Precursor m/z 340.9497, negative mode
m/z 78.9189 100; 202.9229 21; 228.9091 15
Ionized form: [M-H]-. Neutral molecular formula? C13H9BrClFN2O. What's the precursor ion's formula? C13H8BrClFN2O-. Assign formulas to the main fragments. 78.9189 Br-. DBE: 9. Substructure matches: amide, benzene ring, pyridine, aryl fluoride, aryl chloride, aryl bromide. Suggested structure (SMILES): O=C(Cc1cc(Cl)ccc1Br)Nc1ccncc1F. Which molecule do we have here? 2-(2-bromo-5-chlorophenyl)-N-(3-fluoropyridin-4-yl)acetamide. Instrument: Bruker timsTOF Pro 2. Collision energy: 40 eV. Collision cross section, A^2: 164.5.
